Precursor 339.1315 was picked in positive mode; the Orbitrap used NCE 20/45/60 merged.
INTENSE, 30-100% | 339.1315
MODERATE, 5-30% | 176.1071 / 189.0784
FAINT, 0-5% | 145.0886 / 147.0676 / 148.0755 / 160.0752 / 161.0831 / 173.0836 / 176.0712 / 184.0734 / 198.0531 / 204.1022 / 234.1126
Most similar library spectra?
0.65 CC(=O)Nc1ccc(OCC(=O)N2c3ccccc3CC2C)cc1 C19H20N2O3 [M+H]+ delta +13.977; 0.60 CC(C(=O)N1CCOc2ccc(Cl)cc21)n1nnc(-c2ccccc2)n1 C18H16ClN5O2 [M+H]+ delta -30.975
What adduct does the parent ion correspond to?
[M+Na]+
Molecule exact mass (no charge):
316.1423
Formulas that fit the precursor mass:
C17H20N2O4 (-0.1 ppm), C17H26ClFS (-1.6 ppm), C11H26Cl2N4O2 (-3.2 ppm), C10H17FN8O3 (+4.8 ppm); 21 CHNOPSFCl formulas within 5 ppm
Formula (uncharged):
C17H20N2O4
Compound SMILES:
c1c(COCC(=O)N2CCCc3cccc(OC)c32)noc1C
